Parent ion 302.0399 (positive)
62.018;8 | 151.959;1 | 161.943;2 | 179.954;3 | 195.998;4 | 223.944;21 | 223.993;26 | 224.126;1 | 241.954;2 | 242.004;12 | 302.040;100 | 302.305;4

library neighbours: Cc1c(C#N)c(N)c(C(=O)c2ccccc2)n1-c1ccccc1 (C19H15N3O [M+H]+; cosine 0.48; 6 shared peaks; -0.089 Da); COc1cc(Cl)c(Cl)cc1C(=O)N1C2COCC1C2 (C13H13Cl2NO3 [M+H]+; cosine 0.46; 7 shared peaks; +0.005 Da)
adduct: [M+H]+
candidate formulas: C14H5F6N (0.0 ppm), C16H12ClNOS (-0.6 ppm), C14H8FN3O2S (+1.7 ppm), C13H13ClFNO2S (-4.4 ppm); 27 CHNOPSFCl formulas within 5 ppm
formula: C16H12ClNOS
rdbe: 11
groups: benzene ring; pyridine; aryl chloride
smiles: Cn1c(=O)c(Sc2ccccc2)c(Cl)c2ccccc21
name: 4-chloro-1-methyl-3-(phenylsulfanyl)-2(1H)-quinolinone
instrument: Orbitrap ID-X
collision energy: NCE 20
